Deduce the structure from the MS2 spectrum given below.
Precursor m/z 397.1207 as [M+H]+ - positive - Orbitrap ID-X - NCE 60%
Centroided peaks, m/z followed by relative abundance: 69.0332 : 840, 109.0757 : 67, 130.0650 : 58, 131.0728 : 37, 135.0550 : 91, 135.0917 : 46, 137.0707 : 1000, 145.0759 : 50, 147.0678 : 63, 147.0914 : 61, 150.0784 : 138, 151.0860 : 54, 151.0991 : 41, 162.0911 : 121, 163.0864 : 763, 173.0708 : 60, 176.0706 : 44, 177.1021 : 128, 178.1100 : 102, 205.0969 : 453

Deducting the [M+H]+ adduct from the precursor gives 397.1207 - 1.0073 = 396.1134 Da.
Of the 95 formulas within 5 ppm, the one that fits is C21H20N2O4S (-2.4 ppm, RDBE 13).
Explaining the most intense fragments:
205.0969 C11H13N2O2+, loss of C10H8O2S
177.1021 C10H13N2O+, loss of C11H8O3S
163.0864 C9H11N2O+, loss of C12H10O3S
162.0911 C10H12NO+, loss of C11H9NO3S
150.0784 C8H10N2O+, loss of C13H11O3S
137.0707 C7H9N2O+, loss of C14H12O3S
69.0332 C4H5O+, loss of C17H16N2O3S
Pretty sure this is COc1cc(NS(=O)(=O)c2ccc3ccccc3c2)ccc1N1CCCC1=O - formula checks out as C21H20N2O4S.
